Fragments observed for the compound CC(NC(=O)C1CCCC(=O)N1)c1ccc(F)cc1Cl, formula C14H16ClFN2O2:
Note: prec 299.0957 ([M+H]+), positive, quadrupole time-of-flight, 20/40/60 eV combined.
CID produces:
BIG PEAKS (over 30%): [98.060,101.039,143.082,157.022]
MID-SIZE PEAKS (5 to 30%): [75.023,121.045,137.016]
Collision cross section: 173.0
